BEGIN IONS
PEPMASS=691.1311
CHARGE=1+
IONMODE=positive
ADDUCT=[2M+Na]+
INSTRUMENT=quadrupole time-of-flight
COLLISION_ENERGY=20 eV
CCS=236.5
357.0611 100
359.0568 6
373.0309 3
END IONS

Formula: C12H13F3N4O2S
Precursor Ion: C24H26F6N8NaO4S2+
